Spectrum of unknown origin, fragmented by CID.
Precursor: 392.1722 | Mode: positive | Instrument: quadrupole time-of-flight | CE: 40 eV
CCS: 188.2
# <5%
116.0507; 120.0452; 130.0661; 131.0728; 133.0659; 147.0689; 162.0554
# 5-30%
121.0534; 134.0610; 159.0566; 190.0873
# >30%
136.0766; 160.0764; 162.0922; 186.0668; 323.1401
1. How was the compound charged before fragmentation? [M+H]+
2. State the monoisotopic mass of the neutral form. 391.1644
3. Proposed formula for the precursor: C21H22N5O3+
4. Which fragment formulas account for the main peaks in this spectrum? 186.0668 C10H8N3O+; 160.0764 C10H10NO+; 136.0766 C8H10NO+
5. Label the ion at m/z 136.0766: C8H10NO+
6. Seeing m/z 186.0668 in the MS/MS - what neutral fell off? C11H14N2O2
7. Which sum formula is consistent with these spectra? C21H21N5O3
8. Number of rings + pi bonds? 14
9. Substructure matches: amide; lactam; methoxy; benzene ring
10. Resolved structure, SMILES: COc1ccccc1N1CCC(NC(=O)c2ccccc2Cn2cncn2)C1=O
